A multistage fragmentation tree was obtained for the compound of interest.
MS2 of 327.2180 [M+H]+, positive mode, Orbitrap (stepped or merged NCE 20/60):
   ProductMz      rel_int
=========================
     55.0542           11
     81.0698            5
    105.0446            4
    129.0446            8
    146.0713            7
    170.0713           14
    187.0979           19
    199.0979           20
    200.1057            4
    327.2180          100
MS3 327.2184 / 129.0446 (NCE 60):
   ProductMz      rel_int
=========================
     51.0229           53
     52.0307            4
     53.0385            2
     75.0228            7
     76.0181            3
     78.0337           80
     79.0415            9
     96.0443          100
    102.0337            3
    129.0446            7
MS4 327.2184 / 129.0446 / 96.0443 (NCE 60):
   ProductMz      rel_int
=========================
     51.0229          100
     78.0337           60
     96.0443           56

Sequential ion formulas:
C19H27N4O+, minus C11H22N2O gives C8H5N2+
1. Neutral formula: C19H26N4O
2. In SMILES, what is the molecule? C(CC1CC(C)OC(C)C1)Nc1cc(-c2ccccn2)nc(C)n1
